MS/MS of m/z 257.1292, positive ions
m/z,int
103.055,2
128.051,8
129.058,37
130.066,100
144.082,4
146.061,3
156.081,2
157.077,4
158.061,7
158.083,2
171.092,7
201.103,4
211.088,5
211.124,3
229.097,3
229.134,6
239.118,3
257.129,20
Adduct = [M+H]+
Candidate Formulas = C7H18ClFN6O (+1.8 ppm), C6H18FN6O2P (+2.5 ppm), C15H16N2O2 (+2.9 ppm), C7H20N4O4S (+5.5 ppm); 18 CHNOPSFCl formulas within 10 ppm
Formula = C15H16N2O2
Fragments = 130.066 C9H8N+; 129.058 C9H7N+; 128.051 C9H6N+
Smiles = CC1(O)CCN(C(=O)c2ccnc3ccccc23)C1
Instrument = Bruker timsTOF Pro 2
Collision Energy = 40 eV
Ccs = 160.5
